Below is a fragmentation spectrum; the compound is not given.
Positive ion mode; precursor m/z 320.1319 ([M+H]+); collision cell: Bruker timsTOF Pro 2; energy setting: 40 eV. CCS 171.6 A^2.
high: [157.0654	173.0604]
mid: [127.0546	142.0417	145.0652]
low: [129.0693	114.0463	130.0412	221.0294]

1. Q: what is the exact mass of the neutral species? 319.1242
2. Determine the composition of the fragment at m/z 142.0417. C10H6O+
3. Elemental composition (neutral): C17H21NO3S
4. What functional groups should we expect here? methoxy, sulfonamide, benzene ring
5. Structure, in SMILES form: c1ccc2c(OC)ccc(S(=O)(=O)NC3CCCCC3)c2c1
